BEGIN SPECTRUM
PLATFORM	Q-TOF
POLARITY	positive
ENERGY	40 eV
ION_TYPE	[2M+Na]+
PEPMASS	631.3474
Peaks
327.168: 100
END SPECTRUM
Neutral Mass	304.1787
Formula	C17H24N2O3
Fragments	327.168 C17H24N2NaO3+
